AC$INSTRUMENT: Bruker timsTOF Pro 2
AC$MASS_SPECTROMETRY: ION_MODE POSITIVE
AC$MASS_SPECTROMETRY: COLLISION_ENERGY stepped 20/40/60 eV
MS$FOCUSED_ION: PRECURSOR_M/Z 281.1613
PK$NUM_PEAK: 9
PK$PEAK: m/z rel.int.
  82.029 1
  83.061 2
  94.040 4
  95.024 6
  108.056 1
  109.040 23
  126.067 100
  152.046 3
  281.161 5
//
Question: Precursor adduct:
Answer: [M+H]+
Question: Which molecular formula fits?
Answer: C13H20N4O3
Question: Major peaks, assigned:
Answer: 152.046 C6H6N3O2+, 126.067 C5H8N3O+, 109.040 C5H5N2O+, 95.024 C4H3N2O+, 94.040 C4H4N3+
Question: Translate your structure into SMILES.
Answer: COc1nccc(NC(=O)NC2CCOC(C)(C)C2)n1
Question: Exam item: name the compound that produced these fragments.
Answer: 1-(2,2-dimethyloxan-4-yl)-3-(2-methoxypyrimidin-4-yl)urea
